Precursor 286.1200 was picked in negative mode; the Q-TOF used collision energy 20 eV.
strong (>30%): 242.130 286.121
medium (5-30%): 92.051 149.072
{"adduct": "[M-H]-", "neutral_mass": "287.1270", "formula": "C15H17N3O3", "fragments": "242.130 C14H16N3O-; 149.072 C8H9N2O-; 92.051 C6H6N-", "smiles": "Cc1nn(C)c(C)c1CC(=O)Nc1ccc(C(=O)O)cc1"}
